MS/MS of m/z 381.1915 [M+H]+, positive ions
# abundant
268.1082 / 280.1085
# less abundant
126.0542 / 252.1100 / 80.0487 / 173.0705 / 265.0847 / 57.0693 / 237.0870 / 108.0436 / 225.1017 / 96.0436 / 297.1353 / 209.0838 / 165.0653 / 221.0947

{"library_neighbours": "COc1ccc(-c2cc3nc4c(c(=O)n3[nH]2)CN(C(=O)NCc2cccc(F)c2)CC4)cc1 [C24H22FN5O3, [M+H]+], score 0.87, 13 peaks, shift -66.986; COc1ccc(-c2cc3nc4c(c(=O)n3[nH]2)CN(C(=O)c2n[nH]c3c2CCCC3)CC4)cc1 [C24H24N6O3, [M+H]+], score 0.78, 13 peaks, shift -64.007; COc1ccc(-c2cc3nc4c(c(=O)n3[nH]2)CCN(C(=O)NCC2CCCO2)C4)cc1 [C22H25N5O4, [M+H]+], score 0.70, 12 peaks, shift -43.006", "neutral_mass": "380.1848", "formula": "C21H24N4O3", "precursor_ion": "C21H25N4O3+", "diagnostic_ions": "57.0693 = butyl cation", "smiles": "COc1ccc(-c2cc3nc4c(c(=O)n3[nH]2)CN(C(=O)CC(C)C)CC4)cc1", "instrument": "Orbitrap ID-X", "collision_energy": "60% (normalized)"}
